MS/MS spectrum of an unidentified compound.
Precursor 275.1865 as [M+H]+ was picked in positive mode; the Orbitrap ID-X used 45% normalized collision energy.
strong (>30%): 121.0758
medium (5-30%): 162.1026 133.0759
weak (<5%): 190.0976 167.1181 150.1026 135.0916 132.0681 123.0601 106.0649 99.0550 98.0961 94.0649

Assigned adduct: [M+H]+. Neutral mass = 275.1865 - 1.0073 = 274.1792 Da.
Within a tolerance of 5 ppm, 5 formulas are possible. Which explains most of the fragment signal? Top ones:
C15H22N4O -0.5 ppm, 99%
C15H30S2 +1.2 ppm, 0%
C12H23FN4O2 -4.7 ppm, 4%
Final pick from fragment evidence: C15H22N4O, at -0.5 ppm, RDBE 7.
Which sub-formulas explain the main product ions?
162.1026 C9H12N3+, loss of C6H11NO
135.0916 C8H11N2+, loss of C7H12N2O
133.0759 C8H9N2+, loss of C7H14N2O
121.0758 C7H9N2+, loss of C8H14N2O
94.0649 C6H8N+, loss of C9H15N3O
Fragments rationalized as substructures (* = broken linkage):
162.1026 *CN1CCc2nccc(N)c2C1
135.0916 *CCc1nccc(N)c1C*
Structure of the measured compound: 2-(4-amino-5,6,7,8-tetrahydro-1,6-naphthyridin-6-yl)-N-(cyclobutylmethyl)acetamide, C15H22N4O, Nc1ccnc2c1CN(CC(=O)NCC1CCC1)CC2.
